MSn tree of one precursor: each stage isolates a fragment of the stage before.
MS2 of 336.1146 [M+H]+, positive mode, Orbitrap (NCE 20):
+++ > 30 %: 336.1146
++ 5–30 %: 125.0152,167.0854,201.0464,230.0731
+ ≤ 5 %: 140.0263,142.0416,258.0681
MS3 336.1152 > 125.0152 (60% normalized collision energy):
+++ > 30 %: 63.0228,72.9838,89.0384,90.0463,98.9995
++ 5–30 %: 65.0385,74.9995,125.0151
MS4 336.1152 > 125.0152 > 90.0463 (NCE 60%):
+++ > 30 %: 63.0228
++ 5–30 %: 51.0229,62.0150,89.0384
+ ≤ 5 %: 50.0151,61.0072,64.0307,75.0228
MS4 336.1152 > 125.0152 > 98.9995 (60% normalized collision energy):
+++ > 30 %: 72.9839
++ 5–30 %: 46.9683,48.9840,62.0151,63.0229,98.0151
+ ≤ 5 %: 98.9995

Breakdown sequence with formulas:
C21H19ClNO+ -(C14H13NO)-> C7H6Cl+ -(Cl)-> C7H6+
C21H19ClNO+ -(C14H13NO)-> C7H6Cl+ -(C2H2)-> C5H4Cl+
Chemical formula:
C21H18ClNO
Tentative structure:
c1(C(C(=O)NCc2ccccc2Cl)c2ccccc2)ccccc1
